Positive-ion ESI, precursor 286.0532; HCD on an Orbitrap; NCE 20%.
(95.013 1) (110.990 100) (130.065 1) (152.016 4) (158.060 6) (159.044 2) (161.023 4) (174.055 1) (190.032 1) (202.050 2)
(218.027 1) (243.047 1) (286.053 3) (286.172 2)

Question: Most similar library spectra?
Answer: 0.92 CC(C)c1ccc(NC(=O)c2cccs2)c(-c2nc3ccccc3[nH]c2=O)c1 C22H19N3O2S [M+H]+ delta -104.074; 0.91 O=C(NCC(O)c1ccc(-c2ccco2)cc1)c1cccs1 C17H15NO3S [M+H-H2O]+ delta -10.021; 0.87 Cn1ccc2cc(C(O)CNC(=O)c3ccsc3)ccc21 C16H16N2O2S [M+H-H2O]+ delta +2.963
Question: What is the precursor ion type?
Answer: [M+H-H2O]+
Question: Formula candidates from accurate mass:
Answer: C15H13NO4S (-0.1 ppm), C10H20Cl2NO3P (+2.3 ppm), C8H13N7O2S2 (-2.4 ppm); 29 CHNOPSFCl formulas within 5 ppm
Question: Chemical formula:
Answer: C15H13NO4S
Question: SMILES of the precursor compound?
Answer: O=C(NCC(O)c1ccc(-c2ccco2)o1)c1cccs1
